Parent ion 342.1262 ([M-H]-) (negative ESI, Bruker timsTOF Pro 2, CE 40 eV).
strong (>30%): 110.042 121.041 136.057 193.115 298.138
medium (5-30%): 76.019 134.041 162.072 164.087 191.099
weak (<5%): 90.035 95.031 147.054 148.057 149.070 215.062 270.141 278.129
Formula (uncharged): C18H18FN3O3. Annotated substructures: carboxylic acid, amide, aniline nitrogen, benzene ring, pyridine, piperidine, aryl fluoride. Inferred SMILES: O=C(O)c1ccc(C(=O)N2CCC(Nc3ccc(F)cc3)CC2)nc1. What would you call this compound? 6-{4-[(4-fluorophenyl)amino]piperidine-1-carbonyl}pyridine-3-carboxylic acid.
